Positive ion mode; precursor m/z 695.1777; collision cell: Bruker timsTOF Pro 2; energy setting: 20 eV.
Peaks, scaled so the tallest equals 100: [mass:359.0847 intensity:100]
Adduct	[2M+Na]+
Formula	C16H17FN2O3S
Smiles	CC1CCN(C(=O)c2cc(F)cc3cccnc23)CCS1(=O)=O
